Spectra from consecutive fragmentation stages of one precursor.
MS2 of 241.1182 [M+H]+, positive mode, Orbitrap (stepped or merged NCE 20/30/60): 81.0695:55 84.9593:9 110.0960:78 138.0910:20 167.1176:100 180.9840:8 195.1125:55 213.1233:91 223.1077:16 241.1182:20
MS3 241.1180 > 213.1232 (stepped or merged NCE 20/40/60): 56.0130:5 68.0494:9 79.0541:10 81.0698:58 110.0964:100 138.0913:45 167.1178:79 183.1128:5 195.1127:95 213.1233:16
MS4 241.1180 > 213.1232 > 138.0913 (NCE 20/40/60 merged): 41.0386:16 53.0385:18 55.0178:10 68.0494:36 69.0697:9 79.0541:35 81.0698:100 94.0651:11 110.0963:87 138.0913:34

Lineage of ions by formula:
C11H17N2O4+ -(CO)-> C10H17N2O3+ -(C2H5NO2)-> C8H12NO+
Neutral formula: C11H16N2O4. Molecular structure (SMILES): CN1C(=O)N(CC(=O)O)C(=O)C12CCCCC2.
